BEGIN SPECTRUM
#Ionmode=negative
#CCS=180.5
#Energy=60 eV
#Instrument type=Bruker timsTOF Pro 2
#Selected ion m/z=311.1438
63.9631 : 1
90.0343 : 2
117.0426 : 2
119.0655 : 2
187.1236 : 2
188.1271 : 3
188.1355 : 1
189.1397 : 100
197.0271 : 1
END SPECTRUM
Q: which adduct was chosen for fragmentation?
[M-H]-
Neutral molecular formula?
C15H24N2O3S
Precursor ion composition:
C15H23N2O3S-
Assigned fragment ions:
189.1397 C12H17N2-
Connectivity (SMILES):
COCCS(=O)(=O)Nc1cccc(N2CCC(C)CC2)c1
